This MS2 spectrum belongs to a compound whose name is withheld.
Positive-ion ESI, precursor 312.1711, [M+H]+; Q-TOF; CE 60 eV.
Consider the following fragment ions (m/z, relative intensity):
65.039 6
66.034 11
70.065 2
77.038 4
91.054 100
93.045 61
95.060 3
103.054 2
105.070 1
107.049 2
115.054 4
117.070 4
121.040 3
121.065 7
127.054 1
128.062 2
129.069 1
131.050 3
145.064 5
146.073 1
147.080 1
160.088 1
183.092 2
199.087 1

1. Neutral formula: C18H21N3O2
2. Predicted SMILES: c1cccc(CC2CCCN2C(=O)c2cnc(C)cn2)c1OC
